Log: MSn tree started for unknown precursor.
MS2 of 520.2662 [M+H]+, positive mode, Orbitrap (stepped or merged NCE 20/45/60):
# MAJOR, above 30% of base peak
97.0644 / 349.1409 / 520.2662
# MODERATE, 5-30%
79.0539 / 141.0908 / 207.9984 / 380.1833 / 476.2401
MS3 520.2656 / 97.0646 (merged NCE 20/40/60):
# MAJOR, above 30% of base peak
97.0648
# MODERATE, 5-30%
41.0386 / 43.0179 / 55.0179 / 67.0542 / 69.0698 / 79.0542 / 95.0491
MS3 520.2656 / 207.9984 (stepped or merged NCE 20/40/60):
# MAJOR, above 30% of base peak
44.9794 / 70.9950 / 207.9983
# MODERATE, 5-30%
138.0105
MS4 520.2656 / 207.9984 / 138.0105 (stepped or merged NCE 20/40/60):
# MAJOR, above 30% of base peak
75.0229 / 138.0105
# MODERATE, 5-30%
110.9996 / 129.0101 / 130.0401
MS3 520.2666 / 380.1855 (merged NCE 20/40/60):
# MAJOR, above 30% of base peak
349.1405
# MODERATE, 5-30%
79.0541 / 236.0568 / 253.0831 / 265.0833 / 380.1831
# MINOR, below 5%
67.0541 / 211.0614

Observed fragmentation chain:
C27H34N7O4+, minus C21H25N7O3 gives C6H9O+
Provide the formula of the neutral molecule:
C27H33N7O4
So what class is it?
Benzene and substituted derivatives / N-phenylureas
SMILES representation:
CNC(=O)Nc1ccc(-c2nc(N3CC4CCC(C3)O4)c3cnn(C4CCC5(CC4)OCCO5)c3n2)cc1
